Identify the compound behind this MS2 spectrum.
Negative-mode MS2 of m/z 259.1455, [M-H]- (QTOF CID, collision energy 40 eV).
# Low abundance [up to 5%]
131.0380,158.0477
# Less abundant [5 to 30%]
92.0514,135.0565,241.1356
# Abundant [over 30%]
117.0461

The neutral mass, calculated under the [M-H]- assumption, is 259.1455 + 1.0073 = 260.1528 Da.
Accurate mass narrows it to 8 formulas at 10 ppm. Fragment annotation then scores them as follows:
C15H20N2O2 +1.1 ppm, 91%
C12H21FN2O3 -3.2 ppm, 16%
C10H21ClN6 +4.4 ppm, 2%
C8H17FN8O +7.1 ppm, 7%
C15H20N2O2 was retained as the molecular formula: +1.1 ppm, RDBE 7, best fragment agreement.
How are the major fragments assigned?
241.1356 C15H17N2O-, loss of water (H2O)
158.0477 C9H6N2O-, loss of C6H13O
135.0565 C7H7N2O-, loss of C8H12O
131.0380 C8H5NO-, loss of C7H14NO
117.0461 C7H5N2-, loss of C8H14O2
92.0514 C6H6N-, loss of C9H13NO2
Putative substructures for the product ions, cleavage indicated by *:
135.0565 *Nc1ccccc1C(N)=O
131.0380 *CC(=O)Nc1ccccc1*
92.0514 *Nc1ccccc1*
The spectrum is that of 2-(3-cyclopentylpropanamido)benzamide, C15H20N2O2, SMILES NC(=O)c1ccccc1NC(=O)CCC1CCCC1.
